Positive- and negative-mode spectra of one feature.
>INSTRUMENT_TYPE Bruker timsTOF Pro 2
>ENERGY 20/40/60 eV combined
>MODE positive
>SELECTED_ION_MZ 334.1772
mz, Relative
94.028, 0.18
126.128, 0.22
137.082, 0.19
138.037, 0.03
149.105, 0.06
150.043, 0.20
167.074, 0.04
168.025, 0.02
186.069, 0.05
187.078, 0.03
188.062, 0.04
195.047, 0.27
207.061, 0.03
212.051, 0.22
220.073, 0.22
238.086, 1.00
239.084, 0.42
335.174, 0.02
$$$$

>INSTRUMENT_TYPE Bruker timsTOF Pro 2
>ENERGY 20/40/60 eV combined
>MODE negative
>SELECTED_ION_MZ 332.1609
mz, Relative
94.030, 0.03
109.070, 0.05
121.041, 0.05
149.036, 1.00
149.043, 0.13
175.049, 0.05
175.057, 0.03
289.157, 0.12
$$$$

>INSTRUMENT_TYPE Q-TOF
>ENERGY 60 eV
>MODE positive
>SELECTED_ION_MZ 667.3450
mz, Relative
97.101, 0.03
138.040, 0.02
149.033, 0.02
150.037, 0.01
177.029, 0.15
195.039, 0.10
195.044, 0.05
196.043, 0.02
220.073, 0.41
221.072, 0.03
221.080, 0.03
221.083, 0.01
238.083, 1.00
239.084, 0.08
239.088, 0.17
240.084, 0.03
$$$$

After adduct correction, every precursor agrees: 333.1699 from 334.1772 as [M+H]+, 333.1682 from 332.1609 as [M-H]-, 333.1689 from 667.3450 as [2M+H]+.
Formula	C17H23N3O4
Fragments	from the [M-H]- precursor, 149.036 C7H5N2O2-, 121.041 C6H5N2O-
Smiles	CC1CCCCC1OCCNC(=O)Cn1c(=O)oc2cccnc21
